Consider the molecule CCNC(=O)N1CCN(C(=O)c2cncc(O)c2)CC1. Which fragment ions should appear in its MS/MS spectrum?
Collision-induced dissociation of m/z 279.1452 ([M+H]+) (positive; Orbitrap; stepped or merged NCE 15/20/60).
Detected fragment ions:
208.108[100];94.028[47];122.023[40];112.039[31];279.146[15];165.066[9];
124.039[5]
